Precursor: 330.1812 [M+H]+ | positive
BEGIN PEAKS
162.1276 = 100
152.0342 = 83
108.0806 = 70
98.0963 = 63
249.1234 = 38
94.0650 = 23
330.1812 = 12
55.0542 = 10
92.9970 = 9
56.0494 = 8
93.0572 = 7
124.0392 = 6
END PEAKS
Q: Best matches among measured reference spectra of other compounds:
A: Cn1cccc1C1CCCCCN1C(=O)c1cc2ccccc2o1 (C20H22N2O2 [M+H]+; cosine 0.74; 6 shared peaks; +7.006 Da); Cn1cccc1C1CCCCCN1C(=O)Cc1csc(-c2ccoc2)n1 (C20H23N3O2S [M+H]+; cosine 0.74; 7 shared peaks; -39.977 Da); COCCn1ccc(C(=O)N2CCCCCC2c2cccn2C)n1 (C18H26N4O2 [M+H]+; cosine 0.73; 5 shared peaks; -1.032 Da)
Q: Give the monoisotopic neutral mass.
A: 329.1739
Q: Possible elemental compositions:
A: C18H23N3O3 (-0.1 ppm), C16H25F2N3S (+0.6 ppm), C14H27F3NO2P (+2.3 ppm), C12H24N7O2P (+3.1 ppm), C15H30ClF2NS (-5.0 ppm); 17 CHNOPSFCl formulas within 5 ppm
Q: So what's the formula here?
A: C18H23N3O3
Q: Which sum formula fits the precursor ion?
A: C18H24N3O3+
Q: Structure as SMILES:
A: COc1cc(=O)[nH]cc1C(=O)N1CCCCCC1c1cccn1C
Q: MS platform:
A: Orbitrap ID-X, MSn scans merged into one pseudo-MS2
Q: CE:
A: stepped or merged NCE 15/20/40/60
